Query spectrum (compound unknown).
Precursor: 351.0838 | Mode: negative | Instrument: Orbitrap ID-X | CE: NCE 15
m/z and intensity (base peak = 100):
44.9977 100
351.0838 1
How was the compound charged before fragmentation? [M+HCOO]-. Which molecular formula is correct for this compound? C15H18N2OS2. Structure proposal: O=C(NCc1cc(-c2ccsc2)cs1)NC1CCCC1.
